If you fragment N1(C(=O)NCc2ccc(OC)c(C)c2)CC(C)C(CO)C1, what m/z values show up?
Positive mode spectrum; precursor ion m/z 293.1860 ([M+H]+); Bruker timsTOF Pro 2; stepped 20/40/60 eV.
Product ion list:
135.081 : 100.0 <C9H11O+>, 142.087 : 58.3 <C7H12NO2+>, 91.055 : 22.1 <C7H7+>, 120.057 : 7.4 <C8H8O+>, 79.054 : 4.0 <C6H7+>, 293.186 : 3.8 <C16H25N2O3+>, 81.070 : 3.8 <C6H9+>, 119.050 : 3.5 <C8H7O+>
Collision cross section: 174.7
